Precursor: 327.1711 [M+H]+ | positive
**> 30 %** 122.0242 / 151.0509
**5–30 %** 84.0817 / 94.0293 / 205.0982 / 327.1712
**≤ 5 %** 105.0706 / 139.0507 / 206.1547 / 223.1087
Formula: C19H22N2O3
Fragments: 205.0982 C11H13N2O2+, 151.0509 C7H7N2O2+, 122.0242 C6H4NO2+, 94.0293 C5H4NO+, 84.0817 C5H10N+
Diagnostic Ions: 84.0817 = tetrahydropyridinium (piperidine type)
Rdbe: 10
Smiles: O=C(c1cccnc1O)N1CCC(OCCc2ccccc2)CC1
Instrument: Bruker timsTOF Pro 2
Collision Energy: stepped 20/40/60 eV
Ccs: 175.1
